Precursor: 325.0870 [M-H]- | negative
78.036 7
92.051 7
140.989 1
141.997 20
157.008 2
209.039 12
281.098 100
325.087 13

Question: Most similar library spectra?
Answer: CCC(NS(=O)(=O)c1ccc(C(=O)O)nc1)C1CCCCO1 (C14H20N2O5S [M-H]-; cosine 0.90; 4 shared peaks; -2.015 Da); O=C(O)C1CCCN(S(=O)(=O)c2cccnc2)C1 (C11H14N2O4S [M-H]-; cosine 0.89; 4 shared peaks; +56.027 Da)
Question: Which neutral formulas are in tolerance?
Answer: C7H15F5N6OS (-1.7 ppm), C14H18N2O5S (+1.9 ppm), C12H15FN6O2S (-5.7 ppm), C9H16F2N6O3S (-9.2 ppm); 76 CHNOPSFCl formulas within 10 ppm
Question: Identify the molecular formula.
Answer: C14H18N2O5S
Question: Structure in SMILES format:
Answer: C=CCC1(NS(=O)(=O)c2ccc(C(=O)O)nc2)CCOCC1
Question: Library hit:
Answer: 5-{[4-(prop-2-en-1-yl)oxan-4-yl]sulfamoyl}pyridine-2-carboxylic acid
Question: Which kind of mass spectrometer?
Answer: Bruker timsTOF Pro 2
Question: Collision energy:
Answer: 20/40/60 eV combined
Question: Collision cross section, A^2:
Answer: 169.3
